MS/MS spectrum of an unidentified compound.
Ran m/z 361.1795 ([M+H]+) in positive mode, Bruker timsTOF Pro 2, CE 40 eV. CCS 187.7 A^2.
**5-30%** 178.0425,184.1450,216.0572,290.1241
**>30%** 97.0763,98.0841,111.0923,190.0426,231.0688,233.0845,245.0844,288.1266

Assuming [M+H]+, what neutral mass results? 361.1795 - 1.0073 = 360.1722 Da.
68 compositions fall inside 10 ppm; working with C19H25ClN4O (+1.5 ppm; RDBE 9).
Which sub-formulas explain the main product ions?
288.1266 C16H19ClN3+, loss of C3H7NO
233.0845 C13H14ClN2+, loss of C6H12N2O
231.0688 C13H12ClN2+, loss of C6H14N2O
190.0426 C11H9ClN+, loss of C8H17N3O
111.0923 C6H11N2+, loss of C13H15ClN2O
98.0841 C5H10N2+, loss of C14H16ClN2O
97.0763 C5H9N2+, loss of C14H17ClN2O
Parts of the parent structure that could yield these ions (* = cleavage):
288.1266 *CN1CCN(Cc2nc3ccccc3c(C)c2Cl)CC1
190.0426 *Cc1nc2ccccc2c(C)c1Cl
111.0923 *CN1CCN(C*)CC1
Verdict: 2-{4-[(3-chloro-4-methylquinolin-2-yl)methyl]piperazin-1-yl}-N,N-dimethylacetamide, formula C19H25ClN4O, SMILES Cc1c(Cl)c(CN2CCN(CC(=O)N(C)C)CC2)nc2ccccc12.
